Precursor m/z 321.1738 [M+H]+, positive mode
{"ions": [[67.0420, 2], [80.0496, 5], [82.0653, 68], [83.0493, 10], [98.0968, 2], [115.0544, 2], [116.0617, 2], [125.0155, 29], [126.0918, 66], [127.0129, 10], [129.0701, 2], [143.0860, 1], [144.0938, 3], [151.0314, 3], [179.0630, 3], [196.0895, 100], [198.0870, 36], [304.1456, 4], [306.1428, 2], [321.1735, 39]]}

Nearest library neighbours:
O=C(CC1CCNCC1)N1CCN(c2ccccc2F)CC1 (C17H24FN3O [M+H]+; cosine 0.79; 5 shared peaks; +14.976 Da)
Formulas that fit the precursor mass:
C18H25ClN2O (+3.1 ppm), C21H21FN2 (-7.4 ppm), C12H24N4O6 (-9.6 ppm); 28 CHNOPSFCl formulas within 10 ppm
Which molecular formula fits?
C18H25ClN2O
Which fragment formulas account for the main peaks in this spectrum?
304.1456 C18H23ClNO+, 196.0895 C11H15ClN+, 151.0314 C9H8Cl+, 126.0918 C7H12NO+, 125.0155 C7H6Cl+, 83.0493 C5H7O+, 82.0653 C5H8N+, 80.0496 C5H6N+
Indicative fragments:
125.0155 = chlorobenzyl
Resolved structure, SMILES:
C1CNCCC1CC(=O)N1CCCC1Cc1ccccc1Cl
MS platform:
Bruker timsTOF Pro 2
Energy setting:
stepped 20/40/60 eV
Collision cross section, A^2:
171.6
